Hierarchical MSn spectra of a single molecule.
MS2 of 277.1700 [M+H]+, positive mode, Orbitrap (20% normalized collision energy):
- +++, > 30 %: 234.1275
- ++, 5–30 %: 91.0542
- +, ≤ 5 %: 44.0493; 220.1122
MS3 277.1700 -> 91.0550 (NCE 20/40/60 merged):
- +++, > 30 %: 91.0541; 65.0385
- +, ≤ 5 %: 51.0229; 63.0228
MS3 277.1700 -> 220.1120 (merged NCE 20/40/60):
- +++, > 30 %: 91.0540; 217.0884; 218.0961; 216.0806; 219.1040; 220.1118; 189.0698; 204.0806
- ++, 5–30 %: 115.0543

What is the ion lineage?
C19H21N2+ -(C12H14N2)-> C7H7+
C19H21N2+ -(C3H7N)-> C16H14N+
- Formula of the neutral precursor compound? C19H20N2
- Report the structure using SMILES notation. CN1CCc2c(c3ccccc3n2Cc2ccccc2)C1
- Any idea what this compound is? Mebhydrolin
